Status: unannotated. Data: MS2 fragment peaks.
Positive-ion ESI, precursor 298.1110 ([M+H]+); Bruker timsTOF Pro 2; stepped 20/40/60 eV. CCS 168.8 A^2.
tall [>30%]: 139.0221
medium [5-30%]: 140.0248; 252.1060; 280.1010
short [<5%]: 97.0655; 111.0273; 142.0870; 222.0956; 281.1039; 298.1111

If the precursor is [M+H]+, then M = 298.1110 - 1.0073 = 297.1037 Da.
Accurate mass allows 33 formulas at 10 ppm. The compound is C14H19NO4S (+0.8 ppm, 6 rings plus double bonds).
Formulas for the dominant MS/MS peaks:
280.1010 C14H18NO3S+, loss of water (H2O)
252.1060 C13H18NO2S+, loss of formic acid (or H2O + CO) (CH2O2)
139.0221 C7H7OS+, loss of C7H13NO3
Solution: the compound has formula C14H19NO4S and SMILES Cc1cc(C(=O)NCC2(C(=O)O)CCOCC2)sc1C.
